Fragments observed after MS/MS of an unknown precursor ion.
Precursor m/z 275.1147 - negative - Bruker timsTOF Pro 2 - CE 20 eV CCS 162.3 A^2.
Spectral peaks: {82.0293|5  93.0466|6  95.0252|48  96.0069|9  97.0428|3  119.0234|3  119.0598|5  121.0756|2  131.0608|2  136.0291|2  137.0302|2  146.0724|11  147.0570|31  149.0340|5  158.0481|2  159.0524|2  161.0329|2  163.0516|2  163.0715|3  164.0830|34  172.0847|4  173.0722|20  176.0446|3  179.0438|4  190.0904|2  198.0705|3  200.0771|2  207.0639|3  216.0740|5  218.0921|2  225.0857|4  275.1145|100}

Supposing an [M-H]- ion, M works out to 275.1147 + 1.0073 = 276.1220 Da.
Formula: C13H16N4O3, -1.0 ppm, RDBE 8 (one of 18 candidates at 10 ppm).
Assigned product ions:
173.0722 C10H9N2O-, loss of C3H6N2O2
164.0830 C8H10N3O-, loss of C5H5NO2
147.0570 C8H7N2O-, loss of C5H8N2O2
146.0724 C8H8N3-, loss of C5H7NO3
95.0252 C4H3N2O-, loss of C9H12N2O2
Annotation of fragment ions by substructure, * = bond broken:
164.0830 *NC(=O)CCC1(CCC#C)N=N1
147.0570 *C(=O)CCC1(CCC#C)N=N1
What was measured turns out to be C#CCCC1(CCC(=O)NCc2cc(OC)no2)N=N1, i.e. C13H16N4O3.
